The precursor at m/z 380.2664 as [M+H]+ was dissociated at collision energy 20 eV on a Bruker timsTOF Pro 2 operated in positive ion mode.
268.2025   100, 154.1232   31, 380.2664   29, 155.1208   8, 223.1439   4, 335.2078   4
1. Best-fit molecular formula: C19H33N5O3
2. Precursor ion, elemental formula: C19H34N5O3+
3. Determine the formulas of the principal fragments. 335.2078 C17H27N4O3+, 268.2025 C14H26N3O2+, 223.1439 C12H19N2O2+, 154.1232 C9H16NO+
4. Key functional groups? secondary amine, urea, piperidine
5. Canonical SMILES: O1CCC(C(NC2CCN(C(=O)N(C)C)CC2)c2nc(C(C)C)no2)CC1
